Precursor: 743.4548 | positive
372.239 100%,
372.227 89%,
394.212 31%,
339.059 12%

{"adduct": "[2M+H]+", "formula": "C18H33N3O3S", "instrument": "Bruker timsTOF Pro 2", "collision_energy": "20 eV", "ccs": "256.7"}
